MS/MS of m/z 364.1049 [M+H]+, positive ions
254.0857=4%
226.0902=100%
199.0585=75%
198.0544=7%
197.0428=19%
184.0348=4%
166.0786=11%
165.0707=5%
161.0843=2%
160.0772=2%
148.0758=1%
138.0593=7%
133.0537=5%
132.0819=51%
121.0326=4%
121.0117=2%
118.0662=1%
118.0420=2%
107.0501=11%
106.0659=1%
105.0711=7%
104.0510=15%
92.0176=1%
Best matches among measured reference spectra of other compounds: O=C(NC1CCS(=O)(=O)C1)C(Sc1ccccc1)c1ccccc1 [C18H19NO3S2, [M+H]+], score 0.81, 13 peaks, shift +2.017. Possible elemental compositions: C11H10F5N9 (-0.9 ppm), C11H27ClN3O2PS2 (+1.5 ppm), C9H23FN5O3PS2 (+3.4 ppm), C18H21NO3S2 (+3.7 ppm), C15H17N5O4S (-6.9 ppm); 103 CHNOPSFCl formulas within 10 ppm. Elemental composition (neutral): C18H21NO3S2. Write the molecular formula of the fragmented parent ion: C18H22NO3S2+. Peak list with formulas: 226.0902 C11H16NO2S+, 199.0585 C13H11S+, 197.0428 C13H9S+, 132.0819 C9H10N+, 104.0510 C7H6N+. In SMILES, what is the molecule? CCS(=O)(=O)CCNC(=O)C(Sc1ccccc1)c1ccccc1. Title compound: N-[2-(ethanesulfonyl)ethyl]-2-phenyl-2-(phenylsulfanyl)acetamide. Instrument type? Bruker timsTOF Pro 2. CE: 40 eV. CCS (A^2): 182.1.
